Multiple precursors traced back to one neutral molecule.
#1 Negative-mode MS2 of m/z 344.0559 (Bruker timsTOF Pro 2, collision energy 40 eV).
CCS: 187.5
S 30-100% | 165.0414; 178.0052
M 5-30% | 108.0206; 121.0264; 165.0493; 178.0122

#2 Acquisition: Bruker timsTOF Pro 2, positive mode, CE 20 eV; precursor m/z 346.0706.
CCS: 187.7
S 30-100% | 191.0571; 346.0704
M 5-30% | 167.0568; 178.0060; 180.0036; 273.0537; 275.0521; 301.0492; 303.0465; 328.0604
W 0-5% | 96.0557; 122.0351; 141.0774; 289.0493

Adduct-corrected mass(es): 345.0632 from 344.0559 as [M-H]-, 345.0633 from 346.0706 as [M+H]+.
{"formula": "C15H12ClN5O3", "fragments": "from the [M-H]- precursor, 178.0052 C9H5ClNO-, 165.0414 C6H5N4O2-, 108.0206 C4H2N3O-", "smiles": "NC(=O)Cn1ccc(NC(=O)c2cc(-c3cccc(Cl)c3)no2)n1"}
